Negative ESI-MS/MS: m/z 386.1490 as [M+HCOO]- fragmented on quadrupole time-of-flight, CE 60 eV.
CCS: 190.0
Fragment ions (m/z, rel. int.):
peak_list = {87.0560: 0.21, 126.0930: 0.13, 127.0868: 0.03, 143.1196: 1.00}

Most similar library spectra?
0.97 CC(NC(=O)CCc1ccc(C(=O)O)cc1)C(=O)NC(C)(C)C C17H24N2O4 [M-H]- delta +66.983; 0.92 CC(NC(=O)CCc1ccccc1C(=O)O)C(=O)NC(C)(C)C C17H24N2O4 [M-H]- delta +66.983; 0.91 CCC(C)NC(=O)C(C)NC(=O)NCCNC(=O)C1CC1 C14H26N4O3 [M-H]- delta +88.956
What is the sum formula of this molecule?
C16H24ClN3O3
Assign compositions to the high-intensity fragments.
143.1196 C7H15N2O-; 126.0930 C7H12NO-; 87.0560 C3H7N2O-
2D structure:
COc1cc(Cl)ccc1CNC(=O)NC(C)C(=O)NC(C)(C)C
